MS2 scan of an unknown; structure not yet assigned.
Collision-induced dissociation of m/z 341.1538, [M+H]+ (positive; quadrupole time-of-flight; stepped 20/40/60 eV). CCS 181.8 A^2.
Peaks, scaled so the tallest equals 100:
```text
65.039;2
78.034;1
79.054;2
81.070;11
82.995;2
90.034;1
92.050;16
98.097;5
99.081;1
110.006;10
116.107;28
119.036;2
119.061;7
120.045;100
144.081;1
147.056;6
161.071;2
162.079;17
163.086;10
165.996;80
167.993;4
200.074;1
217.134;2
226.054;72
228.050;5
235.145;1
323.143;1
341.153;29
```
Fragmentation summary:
226.054 C10H12NO3S+; 165.996 C7H4NO2S+; 162.079 C9H10N2O+; 120.045 C7H6NO+; 116.107 C6H14NO+
What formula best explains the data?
C16H24N2O4S
Structural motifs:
amide; alcohol; aniline nitrogen; sulfonamide; benzene ring
In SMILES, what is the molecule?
C(=O)(NC1CC(O)C1(C)C)c1ccccc1NS(=O)(=O)CCC
